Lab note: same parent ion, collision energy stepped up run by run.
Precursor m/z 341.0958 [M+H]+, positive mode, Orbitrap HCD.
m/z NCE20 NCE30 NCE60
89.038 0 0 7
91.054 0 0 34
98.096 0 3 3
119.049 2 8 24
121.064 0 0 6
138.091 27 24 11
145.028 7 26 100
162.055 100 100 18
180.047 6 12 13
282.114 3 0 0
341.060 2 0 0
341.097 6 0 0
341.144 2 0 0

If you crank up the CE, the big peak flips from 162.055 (C9H8NO2+) to 145.028 (C9H5O2+).
Q: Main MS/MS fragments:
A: 180.047 C9H10NOS+; 162.055 C9H8NO2+; 145.028 C9H5O2+; 138.091 C8H12NO+; 119.049 C8H7O+; 91.054 C7H7+
Q: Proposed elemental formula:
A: C18H16N2O3S
Q: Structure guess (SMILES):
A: Cc1cc(O)c(NC(=S)NC(=O)c2cc3ccccc3o2)cc1C
Q: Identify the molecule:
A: N-[(2-hydroxy-4,5-dimethylphenyl)carbamothioyl]-1-benzofuran-2-carboxamide
